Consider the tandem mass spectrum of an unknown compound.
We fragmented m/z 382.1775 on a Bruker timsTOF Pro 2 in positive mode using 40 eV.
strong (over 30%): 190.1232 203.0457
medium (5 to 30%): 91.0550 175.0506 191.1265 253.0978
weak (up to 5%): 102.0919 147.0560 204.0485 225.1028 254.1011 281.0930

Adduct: [M+H]+
Precursor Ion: C21H24N3O4+
Fragments: 253.0978 C15H13N2O2+, 225.1028 C14H13N2O+, 203.0457 C10H7N2O3+, 190.1232 C12H16NO+, 175.0506 C9H7N2O2+, 91.0550 C7H7+
Diagnostic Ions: 91.0550 = benzyl/tropylium
Formula: C21H23N3O4
Rdbe: 12
Smiles: O=C1COc2c(cccc2NC(=O)C(c2ccccc2)N2CCC(O)CC2)N1
